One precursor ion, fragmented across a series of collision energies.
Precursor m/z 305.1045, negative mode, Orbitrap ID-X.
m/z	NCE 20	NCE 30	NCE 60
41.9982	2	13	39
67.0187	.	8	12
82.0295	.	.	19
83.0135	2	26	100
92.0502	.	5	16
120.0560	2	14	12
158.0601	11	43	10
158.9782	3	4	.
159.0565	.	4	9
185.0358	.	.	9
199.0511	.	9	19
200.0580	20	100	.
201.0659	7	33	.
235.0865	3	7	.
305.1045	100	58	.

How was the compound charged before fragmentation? [M-H]-
What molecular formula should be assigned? C17H14N4O2
Resolved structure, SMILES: Cc1onc(-c2ccccc2)c1C(=O)NN=Cc1ccncc1
Compound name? 5-methyl-3-phenyl-N'-(4-pyridinylmethylene)-4-isoxazolecarbohydrazide
